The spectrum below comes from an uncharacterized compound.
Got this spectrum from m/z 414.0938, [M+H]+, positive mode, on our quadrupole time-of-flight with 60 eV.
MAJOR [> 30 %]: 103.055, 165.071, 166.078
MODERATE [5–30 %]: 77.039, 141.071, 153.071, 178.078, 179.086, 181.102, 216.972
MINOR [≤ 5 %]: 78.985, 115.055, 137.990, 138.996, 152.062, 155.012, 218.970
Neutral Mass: 413.0852
Fragments: 216.972 C8H6ClO3S+; 181.102 C14H13+; 179.086 C14H11+; 178.078 C14H10+; 103.055 C8H7+; 77.039 C6H5+
Formula: C22H20ClNO3S
Rdbe: 13
Groups: amide; sulfone; benzene ring; aryl chloride
Smiles: CS(=O)(=O)c1ccc(Cl)c(C(=O)NC(Cc2ccccc2)c2ccccc2)c1
